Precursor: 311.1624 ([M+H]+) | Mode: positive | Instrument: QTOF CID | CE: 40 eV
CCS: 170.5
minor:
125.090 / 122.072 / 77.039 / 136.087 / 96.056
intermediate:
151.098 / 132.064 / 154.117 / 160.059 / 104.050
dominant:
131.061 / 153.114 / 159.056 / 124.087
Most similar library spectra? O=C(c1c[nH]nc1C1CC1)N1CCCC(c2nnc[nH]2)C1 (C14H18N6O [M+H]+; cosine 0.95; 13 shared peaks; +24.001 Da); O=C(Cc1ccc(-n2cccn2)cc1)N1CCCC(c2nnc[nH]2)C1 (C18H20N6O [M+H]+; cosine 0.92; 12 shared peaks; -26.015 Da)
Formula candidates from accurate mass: C8H20ClFN10 (+2.0 ppm), C16H18N6O (+2.9 ppm), C15H23ClN4O (-3.0 ppm), C21H20F2 (+5.9 ppm), C15H22N2O5 (+7.3 ppm); 32 CHNOPSFCl formulas within 10 ppm
Which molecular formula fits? C16H18N6O
What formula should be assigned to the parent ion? C16H19N6O+
Peak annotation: 159.056 C9H7N2O+, 153.114 C7H13N4+, 131.061 C8H7N2+
Assign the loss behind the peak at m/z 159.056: C7H12N4
Any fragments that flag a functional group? 77.039 = phenyl
Note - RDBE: 11
Molecular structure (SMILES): O=C(Cc1n[nH]c2ccccc12)N1CCCC(c2nnc[nH]2)C1
